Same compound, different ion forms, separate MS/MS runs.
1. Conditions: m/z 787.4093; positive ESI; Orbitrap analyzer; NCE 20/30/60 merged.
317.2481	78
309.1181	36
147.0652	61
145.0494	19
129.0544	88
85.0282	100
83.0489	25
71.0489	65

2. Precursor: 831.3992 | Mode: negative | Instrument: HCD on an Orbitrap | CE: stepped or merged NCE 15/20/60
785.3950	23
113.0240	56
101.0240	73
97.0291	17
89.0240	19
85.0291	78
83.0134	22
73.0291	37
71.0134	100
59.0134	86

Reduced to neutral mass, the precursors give 786.4020 from 787.4093 as [M+H]+; 786.4010 from 831.3992 as [M+HCOO]-.
Which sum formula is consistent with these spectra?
C39H62O16
Major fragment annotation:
from the [M+H]+ precursor, 317.2481 C21H33O2+; 147.0652 C6H11O4+; 129.0544 C6H9O3+; 85.0282 C4H5O2+; 71.0489 C4H7O+
Assigned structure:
CC(=O)C1=CCC2C3CCC4CC(OC5OC(CO)C(OC6OC(C)C(O)C(O)C6O)C(O)C5OC5OC(CO)C(O)C(O)C5O)CCC4(C)C3CCC12C
